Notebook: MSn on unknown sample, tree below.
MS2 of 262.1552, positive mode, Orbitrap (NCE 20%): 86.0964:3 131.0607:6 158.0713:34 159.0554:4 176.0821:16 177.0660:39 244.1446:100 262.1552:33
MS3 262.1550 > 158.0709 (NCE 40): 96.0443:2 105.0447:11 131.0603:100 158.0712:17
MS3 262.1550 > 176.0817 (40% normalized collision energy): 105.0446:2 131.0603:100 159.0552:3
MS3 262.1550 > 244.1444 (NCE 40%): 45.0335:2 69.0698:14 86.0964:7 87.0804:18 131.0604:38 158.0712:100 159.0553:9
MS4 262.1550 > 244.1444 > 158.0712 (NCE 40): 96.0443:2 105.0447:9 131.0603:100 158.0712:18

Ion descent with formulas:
C14H20N3O2+ -(C5H12O2)-> C9H8N3+
C14H20N3O2+ -(C5H10O)-> C9H10N3O+
C14H20N3O2+ -(H2O)-> C14H18N3O+ -(C5H10O)-> C9H8N3+
1. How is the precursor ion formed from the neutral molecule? [M+H]+
2. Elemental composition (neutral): C14H19N3O2
3. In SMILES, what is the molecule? CC(O)C(C)(C)NC(=O)Cc1cn2ccccc2n1
